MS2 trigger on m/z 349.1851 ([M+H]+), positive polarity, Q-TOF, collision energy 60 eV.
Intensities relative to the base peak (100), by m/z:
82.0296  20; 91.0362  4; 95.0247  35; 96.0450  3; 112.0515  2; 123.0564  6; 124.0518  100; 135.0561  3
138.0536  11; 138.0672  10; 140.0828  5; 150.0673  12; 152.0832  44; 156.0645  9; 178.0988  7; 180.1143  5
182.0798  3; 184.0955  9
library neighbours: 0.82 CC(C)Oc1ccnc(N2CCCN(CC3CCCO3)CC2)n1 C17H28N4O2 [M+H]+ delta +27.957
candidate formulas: C15H23F3N4O2 (+1.5 ppm), C10H24ClF3N8 (+3.9 ppm), C18H20N8 (-9.4 ppm); 43 CHNOPSFCl formulas within 10 ppm
formula: C15H23F3N4O2
precursor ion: C15H24F3N4O2+
smiles: CCOc1ccnc(N2CCCN(CC(C)(O)C(F)(F)F)CC2)n1
